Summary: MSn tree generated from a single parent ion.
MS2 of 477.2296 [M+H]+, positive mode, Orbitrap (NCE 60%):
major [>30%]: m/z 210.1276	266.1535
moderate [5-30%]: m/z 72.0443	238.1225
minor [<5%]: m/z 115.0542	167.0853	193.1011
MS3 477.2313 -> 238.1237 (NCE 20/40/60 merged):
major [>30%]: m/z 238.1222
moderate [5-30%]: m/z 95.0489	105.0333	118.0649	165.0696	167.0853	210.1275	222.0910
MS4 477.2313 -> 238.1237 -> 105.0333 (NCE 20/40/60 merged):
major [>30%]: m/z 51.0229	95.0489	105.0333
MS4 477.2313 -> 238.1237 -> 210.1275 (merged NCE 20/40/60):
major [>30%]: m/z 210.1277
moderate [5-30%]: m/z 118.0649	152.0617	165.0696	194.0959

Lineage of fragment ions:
C29H34ClN2O2+ -(C13H18ClNO)-> C16H16NO+ -(C9H11N)-> C7H5O+
C29H34ClN2O2+ -(C13H18ClNO)-> C16H16NO+ -(CO)-> C15H16N+
Proposed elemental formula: C29H33ClN2O2. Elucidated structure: CN(C)C(=O)C(CCN1CCC(O)(c2ccc(Cl)cc2)CC1)(c1ccccc1)c1ccccc1. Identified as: loperamide.
